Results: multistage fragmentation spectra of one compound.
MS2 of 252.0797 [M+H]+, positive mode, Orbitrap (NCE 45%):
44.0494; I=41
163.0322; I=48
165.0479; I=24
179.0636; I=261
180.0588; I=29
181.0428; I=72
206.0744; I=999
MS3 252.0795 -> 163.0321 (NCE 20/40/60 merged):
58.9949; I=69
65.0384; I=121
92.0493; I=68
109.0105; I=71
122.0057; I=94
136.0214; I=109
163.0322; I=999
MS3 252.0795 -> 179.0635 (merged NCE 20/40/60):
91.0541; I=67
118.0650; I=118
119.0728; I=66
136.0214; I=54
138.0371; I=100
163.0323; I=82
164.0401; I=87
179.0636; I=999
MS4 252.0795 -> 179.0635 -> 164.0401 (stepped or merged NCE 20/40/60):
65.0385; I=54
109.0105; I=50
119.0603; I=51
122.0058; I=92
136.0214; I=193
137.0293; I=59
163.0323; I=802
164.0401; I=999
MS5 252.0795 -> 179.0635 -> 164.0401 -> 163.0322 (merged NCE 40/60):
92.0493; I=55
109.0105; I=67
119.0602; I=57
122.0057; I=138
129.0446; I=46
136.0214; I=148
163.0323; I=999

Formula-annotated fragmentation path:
C11H14N3O2S+ -(C3H7NO2)-> C8H7N2S+
1. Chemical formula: C11H13N3O2S
2. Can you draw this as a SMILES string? Cc1sc2ncnc(NC(C)C(=O)O)c2c1C
